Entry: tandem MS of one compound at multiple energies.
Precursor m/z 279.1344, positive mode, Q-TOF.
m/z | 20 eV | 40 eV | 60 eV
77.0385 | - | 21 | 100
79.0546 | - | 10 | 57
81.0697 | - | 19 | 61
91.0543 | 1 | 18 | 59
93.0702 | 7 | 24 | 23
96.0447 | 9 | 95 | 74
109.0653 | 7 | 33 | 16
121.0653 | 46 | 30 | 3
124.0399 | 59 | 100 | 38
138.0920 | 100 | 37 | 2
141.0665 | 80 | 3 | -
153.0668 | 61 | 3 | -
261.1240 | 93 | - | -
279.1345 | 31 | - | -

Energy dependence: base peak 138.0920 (C8H12NO+) at low CE -> 77.0385 (C6H5+) at high CE.
- Which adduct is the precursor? [M+H]+
- Neutral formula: C14H18N2O4
- Elucidated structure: N1(C(=O)Cc2cc(C)on2)CCC2(CC1)CC2C(=O)O
